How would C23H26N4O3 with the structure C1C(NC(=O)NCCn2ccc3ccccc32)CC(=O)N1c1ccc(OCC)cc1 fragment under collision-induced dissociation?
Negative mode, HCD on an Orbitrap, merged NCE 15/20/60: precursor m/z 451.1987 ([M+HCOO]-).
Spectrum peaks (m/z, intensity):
41.9980 (10, CNO-), 44.9977 (36), 59.0245 (8, CH3N2O-), 116.0500 (100, C8H6N-), 173.0474 (9), 202.0861 (19, C12H12NO2-), 202.0981 (22, C11H12N3O-), 288.1345 (8, C15H18N3O3-), 405.1925 (73, C23H25N4O3-), 451.1982 (9)
